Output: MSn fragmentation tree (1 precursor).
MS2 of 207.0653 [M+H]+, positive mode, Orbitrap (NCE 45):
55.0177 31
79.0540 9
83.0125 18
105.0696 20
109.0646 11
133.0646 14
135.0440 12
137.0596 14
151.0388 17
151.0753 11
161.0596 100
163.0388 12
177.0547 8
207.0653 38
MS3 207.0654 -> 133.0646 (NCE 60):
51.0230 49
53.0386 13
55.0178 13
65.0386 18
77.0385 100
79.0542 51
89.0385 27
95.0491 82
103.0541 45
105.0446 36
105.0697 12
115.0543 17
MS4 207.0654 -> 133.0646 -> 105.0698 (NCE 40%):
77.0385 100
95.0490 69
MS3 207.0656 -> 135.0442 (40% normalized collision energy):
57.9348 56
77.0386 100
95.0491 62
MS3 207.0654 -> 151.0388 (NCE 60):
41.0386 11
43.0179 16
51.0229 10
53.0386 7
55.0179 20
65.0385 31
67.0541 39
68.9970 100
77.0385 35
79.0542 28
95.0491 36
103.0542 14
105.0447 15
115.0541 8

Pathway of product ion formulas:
C11H11O4+ -(C2H2O3)-> C9H9O+ -(CO)-> C8H9+
C11H11O4+ -(C3H4O2)-> C8H7O2+
C11H11O4+ -(C3H4O)-> C8H7O3+
- Anyone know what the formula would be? C11H10O4
- What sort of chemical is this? Phenylpropanoids and polyketides > Isocoumarins and derivatives
- Tentative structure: Cc1cc(O)cc2c(=O)oc(CO)cc12
